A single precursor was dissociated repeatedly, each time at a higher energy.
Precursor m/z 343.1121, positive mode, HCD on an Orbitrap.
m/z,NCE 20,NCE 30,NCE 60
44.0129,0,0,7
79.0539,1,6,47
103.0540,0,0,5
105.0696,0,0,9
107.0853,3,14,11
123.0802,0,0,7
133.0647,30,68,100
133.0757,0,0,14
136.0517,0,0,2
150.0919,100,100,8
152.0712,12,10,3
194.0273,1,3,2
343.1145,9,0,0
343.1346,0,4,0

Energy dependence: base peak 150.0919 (C9H12NO+) at low CE -> 133.0647 (C9H9O+) at high CE.
Which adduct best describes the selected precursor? [M+H]+
Note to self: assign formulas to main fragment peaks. 152.0712 C8H10NO2+, 150.0919 C9H12NO+, 133.0647 C9H9O+, 107.0853 C8H11+, 79.0539 C6H7+
Give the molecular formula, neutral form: C18H18N2O3S
Any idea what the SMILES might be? CCc1ccc(C(=O)NC(=S)Nc2ccc3c(c2)OCCO3)cc1
Compound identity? N-(2,3-dihydro-1,4-benzodioxin-6-ylcarbamothioyl)-4-ethylbenzamide
